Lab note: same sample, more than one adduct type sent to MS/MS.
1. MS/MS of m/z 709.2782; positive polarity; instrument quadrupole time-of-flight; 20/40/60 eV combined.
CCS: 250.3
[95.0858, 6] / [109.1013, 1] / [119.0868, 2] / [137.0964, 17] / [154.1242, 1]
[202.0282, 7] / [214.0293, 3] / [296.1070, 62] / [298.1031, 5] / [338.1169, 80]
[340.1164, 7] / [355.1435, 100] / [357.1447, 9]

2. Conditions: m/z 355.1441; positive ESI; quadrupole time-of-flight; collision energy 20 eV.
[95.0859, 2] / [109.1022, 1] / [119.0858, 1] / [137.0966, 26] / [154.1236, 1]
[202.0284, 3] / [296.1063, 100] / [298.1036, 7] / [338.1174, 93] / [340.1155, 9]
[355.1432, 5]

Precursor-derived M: 354.1355 from 709.2782 as [2M+H]+; 354.1368 from 355.1441 as [M+H]+.
1. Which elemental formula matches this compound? C15H22N4O4S
2. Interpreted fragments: from the [2M+H]+ precursor, 355.1435 C15H23N4O4S+; 338.1169 C15H20N3O4S+; 202.0282 C6H8N3O3S+; 137.0964 C9H13O+; 95.0858 C7H11+
3. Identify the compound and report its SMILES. C(=O)(NC(CC(N)=O)C1CCCCC1)c1ccnc(S(N)(=O)=O)c1
